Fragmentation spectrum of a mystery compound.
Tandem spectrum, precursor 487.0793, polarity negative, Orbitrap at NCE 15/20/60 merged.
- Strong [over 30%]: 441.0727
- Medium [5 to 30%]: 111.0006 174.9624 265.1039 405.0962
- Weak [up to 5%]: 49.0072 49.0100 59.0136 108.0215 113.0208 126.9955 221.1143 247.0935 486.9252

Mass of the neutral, [M+HCOO]- basis: 487.0793 - 44.9982 = 442.0811 Da
formula_candidates=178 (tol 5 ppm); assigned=C21H21ClF2O4S; error=-1.4 ppm; rdbe=10
Going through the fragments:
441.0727 C21H20ClF2O4S-, loss of formic acid from the adduct (CH2O2)
405.0962 C21H19F2O4S-, loss of CH3ClO2
247.0935 C15H13F2O-, loss of C7H9ClO5S
174.9624 C6H4ClO2S-, loss of C16H18F2O4
113.0208 C6H3F2-, loss of C16H19ClO6S
111.0006 C6H4Cl-, loss of C16H18F2O6S
Substructure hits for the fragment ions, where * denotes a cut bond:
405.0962 *c1ccc(S(=O)(=O)C2(c3cc(F)ccc3F)CCC(CCC(=O)O)CC2)cc1
247.0935 *C(=O)CCC1CCC(*)(c2cc(F)ccc2F)CC1
174.9624 *S(=O)(=O)c1ccc(Cl)cc1
113.0208 *c1cc(F)ccc1F
Compound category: Fatty acids and conjugates
Best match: O=C(O)CCC1CCC(c2cc(F)ccc2F)(S(=O)(=O)c2ccc(Cl)cc2)CC1 [C21H21ClF2O4S]
